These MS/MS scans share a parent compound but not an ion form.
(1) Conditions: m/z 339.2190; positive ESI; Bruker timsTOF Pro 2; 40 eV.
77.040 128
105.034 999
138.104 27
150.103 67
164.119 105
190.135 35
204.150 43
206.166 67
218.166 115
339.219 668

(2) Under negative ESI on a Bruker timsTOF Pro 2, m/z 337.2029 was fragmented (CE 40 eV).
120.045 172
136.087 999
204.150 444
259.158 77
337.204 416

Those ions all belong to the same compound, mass 338.2117 from 339.2190 as [M+H]+; 338.2102 from 337.2029 as [M-H]-.
From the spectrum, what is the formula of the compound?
C20H26N4O
Major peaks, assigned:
from the [M-H]- precursor, 259.158 C14H19N4O-, 204.150 C12H18N3-, 136.087 C7H10N3-, 120.045 C7H6NO-
Give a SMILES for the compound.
CC(C)c1nccc(N2CCCC(CNC(=O)c3ccccc3)C2)n1
Putative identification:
N-({1-[2-(propan-2-yl)pyrimidin-4-yl]piperidin-3-yl}methyl)benzamide
